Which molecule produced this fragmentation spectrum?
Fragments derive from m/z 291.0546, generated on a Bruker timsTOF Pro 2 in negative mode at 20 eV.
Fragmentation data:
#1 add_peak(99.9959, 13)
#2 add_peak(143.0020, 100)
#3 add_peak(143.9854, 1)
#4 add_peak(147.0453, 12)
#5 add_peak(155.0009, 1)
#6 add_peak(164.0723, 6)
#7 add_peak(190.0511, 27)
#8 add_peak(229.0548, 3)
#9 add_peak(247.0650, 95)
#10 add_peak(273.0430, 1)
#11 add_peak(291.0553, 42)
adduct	[M-H]-
neutral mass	292.0615
precursor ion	C14H12ClN2O3-
fragments	247.0650 C13H12ClN2O-; 229.0548 C13H10ClN2-; 190.0511 C10H8NO3-; 164.0723 C9H10NO2-; 147.0453 C9H7O2-; 143.0020 C5H4ClN2O-; 99.9959 C4H3ClN-
neutral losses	CO2 (carbon dioxide) to 247.0650
formula	C14H13ClN2O3
rdbe	9
groups	carboxylic acid, amide, benzene ring, aryl chloride
smiles	C(Cc1ccccc1)(NC(=O)c1cc(Cl)c[nH]1)C(=O)O
